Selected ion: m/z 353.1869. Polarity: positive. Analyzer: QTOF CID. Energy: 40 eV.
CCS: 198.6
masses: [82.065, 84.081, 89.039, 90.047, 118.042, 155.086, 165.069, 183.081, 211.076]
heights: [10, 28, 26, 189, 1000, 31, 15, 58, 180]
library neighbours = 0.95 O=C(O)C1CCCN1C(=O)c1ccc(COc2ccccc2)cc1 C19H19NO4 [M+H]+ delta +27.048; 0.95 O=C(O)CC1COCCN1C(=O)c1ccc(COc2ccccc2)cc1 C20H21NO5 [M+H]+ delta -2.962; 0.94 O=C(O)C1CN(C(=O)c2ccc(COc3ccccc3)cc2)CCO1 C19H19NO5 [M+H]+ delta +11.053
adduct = [M+H]+
neutral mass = 352.1787
formula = C21H24N2O3
rdbe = 11
smiles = CC(=O)N1CCC(NC(=O)c2ccc(COc3ccccc3)cc2)CC1
name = N-(1-acetylpiperidin-4-yl)-4-(phenoxymethyl)benzamide
